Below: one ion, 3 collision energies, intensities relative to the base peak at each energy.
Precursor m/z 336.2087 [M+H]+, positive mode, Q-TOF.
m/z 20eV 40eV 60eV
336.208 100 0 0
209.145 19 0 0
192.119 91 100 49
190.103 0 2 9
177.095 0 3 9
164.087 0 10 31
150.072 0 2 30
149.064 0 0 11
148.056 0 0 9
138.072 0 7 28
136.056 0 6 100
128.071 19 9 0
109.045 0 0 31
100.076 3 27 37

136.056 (C8H7FN+) becomes the base peak at high energy, while 336.208 (C18H27FN3O2+) holds that role at low energy.
Formula	C18H26FN3O2
Smiles	c1cc(F)c(N2CCCC(NC(=O)CCCC(=O)NC)C2)cc1C
